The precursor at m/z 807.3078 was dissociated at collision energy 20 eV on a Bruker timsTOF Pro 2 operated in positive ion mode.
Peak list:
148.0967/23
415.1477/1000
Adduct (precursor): [2M+Na]+
Mass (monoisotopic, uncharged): 392.1597
Which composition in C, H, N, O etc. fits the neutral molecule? C20H20N6O3
Anyone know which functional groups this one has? amide, methoxy, benzene ring, pyridine
Proper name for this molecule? 7-(3,4-dimethoxyphenyl)-5-methyl-N-(pyridin-2-yl)-4H,7H-[1,2,4]triazolo[1,5-a]pyrimidine-6-carboxamide
Which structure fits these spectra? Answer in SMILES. C(=O)(Nc1ccccn1)C1=C(C)Nc2ncnn2C1c1ccc(OC)c(OC)c1
